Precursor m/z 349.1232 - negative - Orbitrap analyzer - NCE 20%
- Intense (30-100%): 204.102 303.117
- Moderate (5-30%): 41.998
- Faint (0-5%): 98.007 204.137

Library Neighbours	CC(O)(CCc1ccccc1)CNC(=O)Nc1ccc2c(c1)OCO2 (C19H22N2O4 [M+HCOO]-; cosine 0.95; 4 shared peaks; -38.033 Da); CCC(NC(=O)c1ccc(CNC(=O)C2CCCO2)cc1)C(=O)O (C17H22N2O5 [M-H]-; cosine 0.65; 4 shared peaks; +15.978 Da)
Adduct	[M+HCOO]-
Neutral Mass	304.1245
Formula	C16H20N2O2S
Fragments	303.117 C16H19N2O2S-; 204.102 C12H14NO2-; 41.998 CNO-
Neutral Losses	CH2O2 (formic acid from the adduct) to 303.117
Diagnostic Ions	41.998 = cyanate
Smiles	CC(O)(CCc1ccccc1)CNC(=O)Nc1cccs1
